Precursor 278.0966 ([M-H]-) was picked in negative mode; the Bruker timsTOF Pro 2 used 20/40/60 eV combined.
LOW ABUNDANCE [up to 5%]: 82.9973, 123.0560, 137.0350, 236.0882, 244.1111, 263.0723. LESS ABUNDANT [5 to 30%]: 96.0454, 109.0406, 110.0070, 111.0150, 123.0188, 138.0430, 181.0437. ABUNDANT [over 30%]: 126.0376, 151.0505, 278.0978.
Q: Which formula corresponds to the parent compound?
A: C13H17N3O2S
Q: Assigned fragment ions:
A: 151.0505 C7H7N2O2-, 138.0430 C6H6N2O2-, 126.0376 C6H8NS-, 111.0150 C5H5NS-, 110.0070 C5H4NS-
Q: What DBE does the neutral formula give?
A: 7
Q: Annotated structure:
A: Cc1noc(C)c1C(=O)NCc1nc(C(C)C)cs1
Q: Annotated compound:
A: 3,5-dimethyl-N-{[4-(propan-2-yl)-1,3-thiazol-2-yl]methyl}-1,2-oxazole-4-carboxamide
